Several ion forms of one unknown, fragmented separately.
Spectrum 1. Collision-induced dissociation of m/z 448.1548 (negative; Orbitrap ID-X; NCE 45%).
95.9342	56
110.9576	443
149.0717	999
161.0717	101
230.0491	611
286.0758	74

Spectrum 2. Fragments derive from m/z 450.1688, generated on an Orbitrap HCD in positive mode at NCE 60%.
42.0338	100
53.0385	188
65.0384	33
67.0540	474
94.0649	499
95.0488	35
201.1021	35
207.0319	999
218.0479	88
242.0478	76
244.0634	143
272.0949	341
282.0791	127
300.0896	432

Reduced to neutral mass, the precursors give 449.1621 from 448.1548 as [M-H]-, 449.1615 from 450.1688 as [M+H]+.
{"formula": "C24H24ClN5O2", "fragments": "from the [M+H]+ precursor, 300.0896 C16H15ClN3O+, 272.0949 C15H15ClN3+, 94.0649 C6H8N+, 67.0540 C5H7+, 53.0385 C4H5+", "smiles": "N(C(=O)C1CCCN(c2ccc(-c3ccc(Cl)cc3)nn2)C1)c1ccc(NC(C)=O)cc1"}
